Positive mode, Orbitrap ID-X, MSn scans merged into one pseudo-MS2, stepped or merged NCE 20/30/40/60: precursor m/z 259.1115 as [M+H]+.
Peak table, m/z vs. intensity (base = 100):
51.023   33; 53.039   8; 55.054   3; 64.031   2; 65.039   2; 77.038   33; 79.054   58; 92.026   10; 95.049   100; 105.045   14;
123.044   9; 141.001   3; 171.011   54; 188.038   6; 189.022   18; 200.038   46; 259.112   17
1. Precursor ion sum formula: C11H19N2O3S+
2. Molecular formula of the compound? C11H18N2O3S
3. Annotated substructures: methoxy, primary amine, sulfonamide, benzene ring
4. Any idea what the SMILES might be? c1cccc(OC)c1S(=O)(=O)NCCC(C)N
